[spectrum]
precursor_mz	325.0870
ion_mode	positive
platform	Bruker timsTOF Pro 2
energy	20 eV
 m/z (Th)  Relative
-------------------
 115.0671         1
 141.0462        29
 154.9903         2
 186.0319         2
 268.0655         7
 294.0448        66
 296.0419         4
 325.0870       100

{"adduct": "[M+H]+", "neutral_mass": "324.0789", "precursor_ion": "C14H15ClFN4O2+", "fragments": "294.0448 C13H10ClFN3O2+, 268.0655 C12H12ClFN3O+", "neutral_losses": "CH5N (methylamine) to 294.0448", "formula": "C14H14ClFN4O2", "rdbe": "9", "groups": "amide; benzene ring; pyrazole; aryl chloride", "smiles": "CNC(=O)c1ccc(NC(=O)c2cnn(CCF)c2)cc1Cl"}
